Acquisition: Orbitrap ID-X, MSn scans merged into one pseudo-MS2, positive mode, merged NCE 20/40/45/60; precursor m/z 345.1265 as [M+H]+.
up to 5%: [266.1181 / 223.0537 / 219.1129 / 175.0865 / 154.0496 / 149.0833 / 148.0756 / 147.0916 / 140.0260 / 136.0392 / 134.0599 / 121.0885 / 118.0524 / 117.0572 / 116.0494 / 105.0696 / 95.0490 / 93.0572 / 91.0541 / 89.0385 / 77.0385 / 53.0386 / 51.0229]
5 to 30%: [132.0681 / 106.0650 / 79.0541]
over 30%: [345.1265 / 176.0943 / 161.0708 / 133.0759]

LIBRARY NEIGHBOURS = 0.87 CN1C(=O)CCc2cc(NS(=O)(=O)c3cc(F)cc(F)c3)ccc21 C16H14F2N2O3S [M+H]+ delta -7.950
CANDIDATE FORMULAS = C18H20N2O3S (-0.7 ppm), C13H23F2O6P (-2.3 ppm), C10H19ClF6N4 (-3.0 ppm); 40 CHNOPSFCl formulas within 5 ppm
FORMULA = C18H20N2O3S
PRECURSOR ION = C18H21N2O3S+
FRAGMENTS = 176.0943 C10H12N2O+; 161.0708 C9H9N2O+; 133.0759 C8H9N2+; 132.0681 C8H8N2+; 116.0494 C8H6N+; 106.0650 C7H8N+; 79.0541 C6H7+
DIAGNOSTIC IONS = 77.0385 = phenyl
SMILES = c1cc(NS(=O)(=O)Cc2cccc(C)c2)cc2c1N(C)C(=O)CC2
